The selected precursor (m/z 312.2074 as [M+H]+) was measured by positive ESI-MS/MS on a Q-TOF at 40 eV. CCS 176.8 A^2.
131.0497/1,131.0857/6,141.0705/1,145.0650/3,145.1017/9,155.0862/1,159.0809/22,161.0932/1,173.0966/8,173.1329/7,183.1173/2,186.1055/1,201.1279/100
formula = C19H25N3O
smiles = c1cn(CCNC2CCCOc3cc4c(cc32)CCCC4)cn1
